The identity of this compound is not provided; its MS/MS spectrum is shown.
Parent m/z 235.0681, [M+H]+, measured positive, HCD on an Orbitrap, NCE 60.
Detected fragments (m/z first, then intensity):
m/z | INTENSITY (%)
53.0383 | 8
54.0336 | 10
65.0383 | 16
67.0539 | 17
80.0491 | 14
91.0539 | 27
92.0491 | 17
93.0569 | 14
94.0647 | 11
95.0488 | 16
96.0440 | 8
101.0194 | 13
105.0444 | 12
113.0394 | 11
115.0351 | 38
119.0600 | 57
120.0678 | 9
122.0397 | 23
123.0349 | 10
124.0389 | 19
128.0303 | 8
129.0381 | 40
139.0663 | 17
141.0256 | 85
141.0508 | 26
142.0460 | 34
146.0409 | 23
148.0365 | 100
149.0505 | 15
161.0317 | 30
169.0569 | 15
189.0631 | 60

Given [M+H]+, one obtains M = 235.0681 - 1.0073 = 234.0608 Da.
Q: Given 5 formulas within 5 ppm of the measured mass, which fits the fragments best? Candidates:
C12H8F2N2O +1.5 ppm, 74%
C7H6N8O2 -2.3 ppm, 46%
C9H9F3N2O2 -3.4 ppm, 98%
The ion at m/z 189.0631 discriminates the candidates: C9H9F3N2O2 gives C8H8F3N2+, while C12H8F2N2O offers no subformula.
The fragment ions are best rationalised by C9H9F3N2O2 (delta -3.4 ppm, RDBE 5).
With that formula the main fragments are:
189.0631 C8H8F3N2+, loss of formic acid (or H2O + CO) (CH2O2)
169.0569 C8H7F2N2+, loss of CH3FO2
161.0317 C6H4F3N2+, loss of C3H6O2
149.0505 C8H6FN2+, loss of CH4F2O2
142.0460 C7H6F2N+, loss of C2H4FNO2
141.0256 C6H3F2N2+, loss of C3H7FO2
139.0663 C7H8FN2+, loss of C2H2F2O2
119.0600 C7H7N2+, loss of C2H3F3O2
92.0491 C6H6N+, loss of C3H4F3NO2
Rough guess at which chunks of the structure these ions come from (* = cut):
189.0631 *Cn1nc(C(F)(F)F)c2c1CCC2
119.0600 *Cn1nc(*)c2c1CCC2
Note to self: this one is O=C(O)Cn1nc(C(F)(F)F)c2c1CCC2, C9H9F3N2O2.
